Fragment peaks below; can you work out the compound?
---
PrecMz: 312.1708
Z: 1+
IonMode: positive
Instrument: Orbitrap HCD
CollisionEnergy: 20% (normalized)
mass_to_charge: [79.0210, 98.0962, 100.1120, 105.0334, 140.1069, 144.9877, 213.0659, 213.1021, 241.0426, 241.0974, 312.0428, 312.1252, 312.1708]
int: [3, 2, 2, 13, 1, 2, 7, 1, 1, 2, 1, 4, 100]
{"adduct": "[M+H]+", "neutral_mass": "311.1634", "precursor_ion": "C18H22N3O2+", "fragments": "213.0659 C12H9N2O2+", "formula": "C18H21N3O2", "rdbe": "10", "groups": "amide; benzene ring; pyrimidine", "smiles": "O=C(Cn1cnc(-c2ccccc2)cc1=O)N1CCCCCC1", "name": "3-(2-(azepan-1-yl)-2-oxoethyl)-6-phenylpyrimidin-4(3H)-one"}
